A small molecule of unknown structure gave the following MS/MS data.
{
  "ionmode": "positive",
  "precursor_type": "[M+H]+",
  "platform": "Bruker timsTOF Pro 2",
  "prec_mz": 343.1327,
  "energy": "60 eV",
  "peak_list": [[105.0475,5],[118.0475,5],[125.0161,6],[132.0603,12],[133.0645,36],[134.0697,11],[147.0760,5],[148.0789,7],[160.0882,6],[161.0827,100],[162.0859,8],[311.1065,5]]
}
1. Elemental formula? C18H19ClN4O
2. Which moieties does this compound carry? alcohol, aniline nitrogen, benzene ring, pyridine, pyrrolidine, pyrazole, aryl chloride
3. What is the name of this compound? [(3S,4R)-4-(4-chlorophenyl)-1-{1-methyl-1H-pyrazolo[3,4-b]pyridin-4-yl}pyrrolidin-3-yl]methanol
4. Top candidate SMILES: Cn1ncc2c(N3CC(CO)C(c4ccc(Cl)cc4)C3)ccnc21
